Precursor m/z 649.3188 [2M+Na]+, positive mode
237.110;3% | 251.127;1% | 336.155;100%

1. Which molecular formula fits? C15H19N7O
2. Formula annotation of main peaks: 336.155 C15H19N7NaO+
3. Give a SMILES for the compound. OC1(Cn2ccnn2)CCCN(Cc2cn3cccnc3n2)C1
4. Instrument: Bruker timsTOF Pro 2
5. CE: 40 eV
6. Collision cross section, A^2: 235.5
